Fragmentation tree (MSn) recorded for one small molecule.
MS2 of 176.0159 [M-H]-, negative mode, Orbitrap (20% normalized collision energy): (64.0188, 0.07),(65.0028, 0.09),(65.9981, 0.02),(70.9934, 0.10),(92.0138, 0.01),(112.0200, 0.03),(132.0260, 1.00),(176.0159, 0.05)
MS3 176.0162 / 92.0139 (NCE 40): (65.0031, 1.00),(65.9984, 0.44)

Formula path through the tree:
C6H4F2NO3-, minus CH2F2O2 gives C5H2NO-
Chemical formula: C6H5F2NO3. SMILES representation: Cc1noc(C(F)F)c1C(=O)O. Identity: 5-(difluoromethyl)-3-methyl-1,2-oxazole-4-carboxylic acid.
